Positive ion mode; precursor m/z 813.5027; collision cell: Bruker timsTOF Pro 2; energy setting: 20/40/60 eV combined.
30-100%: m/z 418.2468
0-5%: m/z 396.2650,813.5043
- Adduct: [2M+Na]+
- Give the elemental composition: C24H33N3O2
- Can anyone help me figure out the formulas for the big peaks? 418.2468 C24H33N3NaO2+
